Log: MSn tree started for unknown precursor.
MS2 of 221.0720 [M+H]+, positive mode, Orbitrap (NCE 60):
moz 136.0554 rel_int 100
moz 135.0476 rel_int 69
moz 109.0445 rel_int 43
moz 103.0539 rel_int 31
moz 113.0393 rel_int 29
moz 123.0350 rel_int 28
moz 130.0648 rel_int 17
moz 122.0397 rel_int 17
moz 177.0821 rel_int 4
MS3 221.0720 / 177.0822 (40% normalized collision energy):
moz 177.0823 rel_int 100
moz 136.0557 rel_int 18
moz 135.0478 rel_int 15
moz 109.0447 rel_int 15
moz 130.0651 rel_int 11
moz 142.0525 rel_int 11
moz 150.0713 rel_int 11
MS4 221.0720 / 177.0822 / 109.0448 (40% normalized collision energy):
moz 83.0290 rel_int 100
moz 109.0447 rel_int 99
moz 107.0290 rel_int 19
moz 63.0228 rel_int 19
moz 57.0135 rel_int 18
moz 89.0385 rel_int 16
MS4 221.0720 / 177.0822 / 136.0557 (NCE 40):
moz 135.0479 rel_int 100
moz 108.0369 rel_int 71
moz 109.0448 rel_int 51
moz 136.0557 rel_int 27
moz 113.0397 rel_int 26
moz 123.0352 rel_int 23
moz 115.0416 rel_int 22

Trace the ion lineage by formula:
C11H10FN2O2+, minus CO2 gives C10H10FN2+, minus C2H3N gives C8H7FN+
Molecular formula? C11H9FN2O2. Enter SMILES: Cc1c(C(=O)O)cnn1-c1ccccc1F.
